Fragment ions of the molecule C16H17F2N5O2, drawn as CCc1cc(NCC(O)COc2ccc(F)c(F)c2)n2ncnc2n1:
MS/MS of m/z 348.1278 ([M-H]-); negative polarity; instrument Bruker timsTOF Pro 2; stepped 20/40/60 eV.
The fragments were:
large (30-100%): m/z 129.015	218.105
medium (5-30%): m/z 188.094
small (0-5%): m/z 89.002	161.084	348.126
CCS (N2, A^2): 188.2
